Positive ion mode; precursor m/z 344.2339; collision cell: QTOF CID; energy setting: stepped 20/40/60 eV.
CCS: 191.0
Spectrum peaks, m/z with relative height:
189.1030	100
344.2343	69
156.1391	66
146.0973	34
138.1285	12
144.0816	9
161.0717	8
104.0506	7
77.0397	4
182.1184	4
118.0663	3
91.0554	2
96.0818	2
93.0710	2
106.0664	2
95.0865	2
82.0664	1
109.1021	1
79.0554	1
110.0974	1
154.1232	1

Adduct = [M+H]+
Neutral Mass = 343.2260
Precursor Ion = C20H30N3O2+
Fragments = 189.1030 C11H13N2O+; 156.1391 C9H18NO+; 146.0973 C10H12N+
Diagnostic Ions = 77.0397 = phenyl
Formula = C20H29N3O2
Rdbe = 8
Groups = aniline nitrogen, urea, benzene ring, piperidine, pyrrolidine
Smiles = O=C(NC1CCN(c2ccccc2)C1)N1CCC(C2CCCO2)CC1
